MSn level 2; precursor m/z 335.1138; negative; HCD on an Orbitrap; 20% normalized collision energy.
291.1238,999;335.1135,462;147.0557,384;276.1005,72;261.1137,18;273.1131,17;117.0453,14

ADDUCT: [M-H]-
FORMULA: C18H16N4O3
FRAGMENTS: 291.1238 C17H15N4O-
NEUTRAL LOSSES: CO2 (carbon dioxide) to 291.1238
GROUPS: carboxylic acid, methoxy, aniline nitrogen, benzene ring, pyrimidine
SMILES: COc1ccc(Nc2nccc(Nc3cccc(C(=O)O)c3)n2)cc1
